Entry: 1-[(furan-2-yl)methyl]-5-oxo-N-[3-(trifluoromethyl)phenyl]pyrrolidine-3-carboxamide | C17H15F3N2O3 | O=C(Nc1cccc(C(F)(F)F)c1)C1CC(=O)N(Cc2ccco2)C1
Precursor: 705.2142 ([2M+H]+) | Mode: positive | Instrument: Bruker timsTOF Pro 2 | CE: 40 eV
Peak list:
+++ over 30%	81.0334 [C5H5O+]; 285.0849 [C13H12F3N2O2+]
++ 5 to 30%	256.0576 [C12H9F3NO2+]; 353.1105 [C17H16F3N2O3+]
CCS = 245.2
